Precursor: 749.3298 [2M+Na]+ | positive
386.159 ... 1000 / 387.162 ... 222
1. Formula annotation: C20H21N5O2
2. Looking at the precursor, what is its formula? C40H42N10NaO4+
3. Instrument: Bruker timsTOF Pro 2
4. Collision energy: 60 eV
5. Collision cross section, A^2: 261.3
